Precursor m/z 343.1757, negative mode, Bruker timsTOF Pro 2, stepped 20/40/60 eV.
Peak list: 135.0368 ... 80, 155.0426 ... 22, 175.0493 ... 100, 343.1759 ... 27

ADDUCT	[M-H]-
NEUTRAL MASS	344.1824
CANDIDATE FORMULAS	C16H23F3N4O (+1.7 ppm), C10H28N6O5S (-3.5 ppm), C15H28ClF3N2O (-3.6 ppm); 44 CHNOPSFCl formulas within 10 ppm
FORMULA	C16H23F3N4O
PRECURSOR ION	C16H22F3N4O-
FRAGMENTS	175.0493 C7H6F3N2-; 155.0426 C7H5F2N2-; 135.0368 C7H4FN2-
GROUPS	tertiary amine; urea; pyridine; trifluoromethyl
SMILES	Cc1cc(NC(=O)NCC2CCCCN(C)C2)cnc1C(F)(F)F
